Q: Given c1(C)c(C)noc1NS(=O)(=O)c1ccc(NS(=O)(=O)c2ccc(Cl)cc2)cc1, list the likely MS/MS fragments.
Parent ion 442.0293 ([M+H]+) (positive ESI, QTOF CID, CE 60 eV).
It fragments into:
90.0349=102
91.0421=645
111.0003=1000
130.9725=153
158.9673=565
174.9625=233
CCS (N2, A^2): 191.4
